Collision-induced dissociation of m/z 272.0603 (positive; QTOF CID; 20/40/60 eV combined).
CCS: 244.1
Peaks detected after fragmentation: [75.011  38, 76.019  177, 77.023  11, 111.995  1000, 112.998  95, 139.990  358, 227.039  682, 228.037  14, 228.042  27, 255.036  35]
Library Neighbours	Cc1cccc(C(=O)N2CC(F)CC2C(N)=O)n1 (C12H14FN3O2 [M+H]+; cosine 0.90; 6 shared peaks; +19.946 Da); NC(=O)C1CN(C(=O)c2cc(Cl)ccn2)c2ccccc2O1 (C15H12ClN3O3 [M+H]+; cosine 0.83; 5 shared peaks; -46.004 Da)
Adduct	[M+H]+
Candidate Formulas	C12H9N5OS (+0.9 ppm), C11H11ClFN3O2 (+2.4 ppm), C11H14ClN3OS (-5.9 ppm), C13H10N3O2P (+7.2 ppm), C6H14ClN5O3S (+9.0 ppm); 32 CHNOPSFCl formulas within 10 ppm
Formula	C11H11ClFN3O2
Precursor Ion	C11H12ClFN3O2+
Fragments	227.039 C10H9ClFN2O+, 139.990 C6H3ClNO+, 111.995 C5H3ClN+
Neutral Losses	CH3NO (formamide (or NH3 + CO)) to 227.039
Name	(2S,4R)-1-(5-chloropyridine-2-carbonyl)-4-fluoropyrrolidine-2-carboxamide
Smiles	NC(=O)C1CC(F)CN1C(=O)c1ccc(Cl)cn1
